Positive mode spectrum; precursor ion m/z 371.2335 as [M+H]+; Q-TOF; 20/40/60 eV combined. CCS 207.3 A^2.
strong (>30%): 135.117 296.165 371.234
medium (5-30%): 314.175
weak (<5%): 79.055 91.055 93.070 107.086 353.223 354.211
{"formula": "C22H30N2O3", "smiles": "CC(O)CNC(=O)c1ccc(CNC(=O)C23CC4CC(CC(C4)C2)C3)cc1"}
